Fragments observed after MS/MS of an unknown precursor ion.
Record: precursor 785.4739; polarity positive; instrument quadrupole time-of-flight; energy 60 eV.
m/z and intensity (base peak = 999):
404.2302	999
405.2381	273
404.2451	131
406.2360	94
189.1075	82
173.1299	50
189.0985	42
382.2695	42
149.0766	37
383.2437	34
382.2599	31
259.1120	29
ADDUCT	[2M+Na]+
FORMULA	C23H31N3O2
NAME	3-(2-methoxyethyl)-1-[(1R)-7-(propan-2-yl)-1,2,3,4-tetrahydronaphthalen-1-yl]-3-[(pyridin-3-yl)methyl]urea
SMILES	COCCN(Cc1cccnc1)C(=O)NC1CCCc2ccc(C(C)C)cc21
